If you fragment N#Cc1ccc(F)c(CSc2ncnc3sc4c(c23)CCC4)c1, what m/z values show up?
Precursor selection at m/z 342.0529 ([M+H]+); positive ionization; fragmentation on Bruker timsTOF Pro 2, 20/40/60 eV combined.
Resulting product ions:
strong (>30%): 342.053 [C17H13FN3S2+] 192.990 [C8H5N2S2+] 207.005 [C9H7N2S2+] 208.012 [C9H8N2S2+]
medium (5-30%): 134.040 [C8H5FN+] 209.009
CCS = 182.2
